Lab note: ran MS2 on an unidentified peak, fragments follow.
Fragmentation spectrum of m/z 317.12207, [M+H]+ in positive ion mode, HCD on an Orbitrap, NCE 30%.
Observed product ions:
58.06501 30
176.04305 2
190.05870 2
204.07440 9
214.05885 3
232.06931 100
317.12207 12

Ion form [M+H]+; neutral M computed as 317.12207 - 1.0073 = 316.1148.
Mass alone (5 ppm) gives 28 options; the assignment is C13H15F3N4O2, error +0.3 ppm, RDBE 7.
MS2 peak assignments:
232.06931 C9H9F3N3O+, loss of C4H7NO
204.07440 C8H9F3N3+, loss of C5H7NO2
58.06501 C3H8N+, loss of C10H8F3N3O2
Substructure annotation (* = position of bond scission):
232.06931 *C1CN(c2nccc(C(F)(F)F)n2)CCO1
204.07440 *CCN(C*)c1nccc(C(F)(F)F)n1
58.06501 *NC1CC1
Hit: N-cyclopropyl-4-[4-(trifluoromethyl)pyrimidin-2-yl]morpholine-2-carboxamide, C13H15F3N4O2, O=C(NC1CC1)C1CN(c2nccc(C(F)(F)F)n2)CCO1
